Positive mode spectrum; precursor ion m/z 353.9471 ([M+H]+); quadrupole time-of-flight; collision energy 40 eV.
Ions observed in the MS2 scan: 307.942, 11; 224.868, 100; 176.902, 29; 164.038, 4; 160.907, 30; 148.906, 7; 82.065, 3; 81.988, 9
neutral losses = CH2O2 (formic acid (or H2O + CO)) to 307.942
formula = C10H12BrNO4S2
name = rac-(2R,5R)-1-[(3-bromothiophen-2-yl)sulfonyl]-5-methylpyrrolidine-2-carboxylic acid
smiles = CC1CCC(C(=O)O)N1S(=O)(=O)c1sccc1Br
